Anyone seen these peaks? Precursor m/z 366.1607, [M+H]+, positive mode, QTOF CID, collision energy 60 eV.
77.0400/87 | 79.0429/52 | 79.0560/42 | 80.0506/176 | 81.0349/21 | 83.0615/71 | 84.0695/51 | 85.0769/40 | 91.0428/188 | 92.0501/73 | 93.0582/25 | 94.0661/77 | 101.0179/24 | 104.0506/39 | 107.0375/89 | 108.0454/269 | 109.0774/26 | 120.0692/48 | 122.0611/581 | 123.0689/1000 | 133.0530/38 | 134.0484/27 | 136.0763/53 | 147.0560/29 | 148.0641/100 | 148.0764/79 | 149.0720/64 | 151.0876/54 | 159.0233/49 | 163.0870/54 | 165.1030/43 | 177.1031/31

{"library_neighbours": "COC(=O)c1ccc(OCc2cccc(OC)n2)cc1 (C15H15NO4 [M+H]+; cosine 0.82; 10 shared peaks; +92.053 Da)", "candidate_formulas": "C16H21ClFN7 (+0.9 ppm), C14H25F5NO2P (-2.4 ppm), C16H23N5O3S (+3.5 ppm), C19H25FNO3P (-6.0 ppm), C16H26ClF2N3S (+8.3 ppm); 67 CHNOPSFCl formulas within 10 ppm", "formula": "C16H23N5O3S", "precursor_ion": "C16H24N5O3S+", "fragments": "122.0611 C7H8NO+; 108.0454 C6H6NO+; 91.0428 C6H5N+; 80.0506 C5H6N+; 77.0400 C6H5+", "smiles": "O=S(=O)(c1cn(C)c(C)n1)N1CCN(Cc2cccc(OC)n2)CC1"}
